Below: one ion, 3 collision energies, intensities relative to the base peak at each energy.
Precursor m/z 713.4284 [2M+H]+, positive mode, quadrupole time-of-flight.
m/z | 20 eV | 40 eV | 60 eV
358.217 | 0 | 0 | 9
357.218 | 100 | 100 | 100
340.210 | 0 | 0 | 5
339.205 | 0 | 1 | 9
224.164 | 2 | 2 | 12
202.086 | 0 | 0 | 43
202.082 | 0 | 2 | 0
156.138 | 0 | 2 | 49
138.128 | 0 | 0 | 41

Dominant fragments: 357.218 C21H29N2O3+; 224.164 C13H22NO2+; 202.086 C12H12NO2+; 156.138 C9H18NO+; 138.128 C9H16N+. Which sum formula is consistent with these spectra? C21H28N2O3. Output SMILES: CC1(C)CN(C(=O)CCCc2ccc3c(c2)CC(=O)N3)C2CCCC2O1. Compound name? 5-{4-[(4aR,7aR)-2,2-dimethyl-octahydrocyclopenta[b][1,4]oxazin-4-yl]-4-oxobutyl}-2,3-dihydro-1H-indol-2-one.
